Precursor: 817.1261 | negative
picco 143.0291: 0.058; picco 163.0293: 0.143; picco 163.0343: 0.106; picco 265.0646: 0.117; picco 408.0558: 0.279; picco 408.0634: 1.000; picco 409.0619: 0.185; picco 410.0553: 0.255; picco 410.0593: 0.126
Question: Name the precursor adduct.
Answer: [2M-H]-
Question: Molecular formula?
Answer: C15H18ClF2N3O4S
Question: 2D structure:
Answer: O=C(NCC(=O)NCC(F)F)c1cc(S(=O)(=O)N2CCCC2)ccc1Cl
Question: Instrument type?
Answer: Bruker timsTOF Pro 2
Question: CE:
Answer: 20/40/60 eV combined
Question: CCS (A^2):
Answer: 254.6
